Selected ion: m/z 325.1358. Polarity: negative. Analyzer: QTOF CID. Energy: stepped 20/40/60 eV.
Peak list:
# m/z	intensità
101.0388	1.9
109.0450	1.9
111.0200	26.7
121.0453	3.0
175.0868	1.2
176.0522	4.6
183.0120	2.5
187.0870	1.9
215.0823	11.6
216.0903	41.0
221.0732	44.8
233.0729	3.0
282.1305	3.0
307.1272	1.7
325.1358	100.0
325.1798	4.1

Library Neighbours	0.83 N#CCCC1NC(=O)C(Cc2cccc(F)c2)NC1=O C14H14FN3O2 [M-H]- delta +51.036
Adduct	[M-H]-
Candidate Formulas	C19H19FN2O2 (+0.1 ppm), C11H18N8O4 (-6.2 ppm), C19H22N2OS (-6.8 ppm), C11H24ClFN6S (-7.7 ppm); 41 CHNOPSFCl formulas within 10 ppm
Formula	C19H19FN2O2
Fragments	282.1305 C18H17FNO-, 233.0729 C12H10FN2O2-, 221.0732 C11H10FN2O2-, 216.0903 C12H12N2O2-, 215.0823 C12H11N2O2-, 176.0522 C10H7FNO-, 121.0453 C8H6F-, 111.0200 C4H3N2O2-
Rdbe	11
Groups	lactam; benzene ring; piperazine; aryl fluoride
Smiles	O=C1NC(Cc2cccc(F)c2)C(=O)NC1CCc1ccccc1
Name	(6R)-3-[(3-fluorophenyl)methyl]-6-(2-phenylethyl)piperazine-2,5-dione
